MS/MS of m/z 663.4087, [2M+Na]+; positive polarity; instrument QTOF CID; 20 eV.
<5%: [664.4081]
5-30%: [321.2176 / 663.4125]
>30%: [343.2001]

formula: C18H28N2O3
precursor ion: C36H56N4NaO6+
fragments: 343.2001 C18H28N2NaO3+
